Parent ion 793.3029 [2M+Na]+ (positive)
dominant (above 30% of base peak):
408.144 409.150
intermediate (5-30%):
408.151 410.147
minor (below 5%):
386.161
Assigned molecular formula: C19H23N5O2S
MS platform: Bruker timsTOF Pro 2
Energy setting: 20 eV
CCS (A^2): 279.6
